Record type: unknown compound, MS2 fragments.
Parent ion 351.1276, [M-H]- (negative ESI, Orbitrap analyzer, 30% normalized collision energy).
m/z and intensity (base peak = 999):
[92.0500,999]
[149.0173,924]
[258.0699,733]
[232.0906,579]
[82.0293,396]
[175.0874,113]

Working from [M-H]-: M = 351.1276 + 1.0073 = 352.1349 Da.
Tolerance 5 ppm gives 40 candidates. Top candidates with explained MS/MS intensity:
C17H22FN2O3P -0.9 ppm, 100%
C9H18F2N10OS -1.4 ppm, 100%
C19H20N4OS -2.6 ppm, 100%
C13H19F3N4O4 -2.7 ppm, 100%
On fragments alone C19H20N4OS and C13H19F3N4O4 are a draw. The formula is C19H20N4OS (-2.6 ppm, RDBE 12).
Diagnostic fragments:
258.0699 C13H12N3OS-, loss of C6H7N
232.0906 C12H14N3S-, loss of C7H5NO
175.0874 C10H11N2O-, loss of C9H8N2S
149.0173 C7H5N2S-, loss of C12H14N2O
92.0500 C6H6N-, loss of C13H13N3OS
82.0293 C4H4NO-, loss of C15H15N3S
Everything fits C1CN(c2nc3ccccc3s2)CCN1CC(=O)Nc1ccccc1, a C19H20N4OS molecule.
